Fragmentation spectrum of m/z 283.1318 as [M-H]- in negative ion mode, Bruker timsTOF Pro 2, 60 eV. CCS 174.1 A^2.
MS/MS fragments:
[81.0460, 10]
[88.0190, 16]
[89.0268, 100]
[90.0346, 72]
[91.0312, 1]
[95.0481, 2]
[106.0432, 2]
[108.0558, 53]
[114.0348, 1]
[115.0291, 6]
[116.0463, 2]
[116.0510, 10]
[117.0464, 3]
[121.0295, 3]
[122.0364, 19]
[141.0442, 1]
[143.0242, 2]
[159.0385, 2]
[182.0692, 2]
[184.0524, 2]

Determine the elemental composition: C14H16N6O. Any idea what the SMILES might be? CCn1nnc2cc(C(=O)Nc3cc(C)nn3C)ccc21.
